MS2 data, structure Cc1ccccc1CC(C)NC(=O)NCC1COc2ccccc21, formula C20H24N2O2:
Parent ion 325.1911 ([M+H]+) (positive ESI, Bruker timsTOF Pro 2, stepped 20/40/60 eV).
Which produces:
s > 30 %:
105.0706 [C8H9+], 133.0657 [C9H9O+], 150.0923 [C9H12NO+]
m 5–30 %:
325.1915 [C20H25N2O2+], 79.0545 [C6H7+], 77.0389 [C6H5+]
Ion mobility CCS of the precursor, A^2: 171.7
